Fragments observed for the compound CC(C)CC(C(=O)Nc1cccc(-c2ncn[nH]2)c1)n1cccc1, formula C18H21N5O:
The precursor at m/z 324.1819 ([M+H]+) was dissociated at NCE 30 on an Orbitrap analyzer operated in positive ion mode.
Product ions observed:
Mass & RA & label \\
136.1117 & 100 & C9H14N+ \\
80.0490 & 49 & C5H6N+ \\
94.0647 & 9 & C6H8N+ \\
324.1820 & 9 & C18H22N5O+ \\
161.0818 & 6 & C8H9N4+ \\
